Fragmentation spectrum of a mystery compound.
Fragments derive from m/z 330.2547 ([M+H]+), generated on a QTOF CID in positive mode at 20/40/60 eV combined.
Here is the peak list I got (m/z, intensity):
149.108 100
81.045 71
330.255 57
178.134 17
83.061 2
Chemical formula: C20H31N3O. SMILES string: c1cn(C2CCCC2)nc1CN1CC2(CCC2)C1C1CCOCC1.
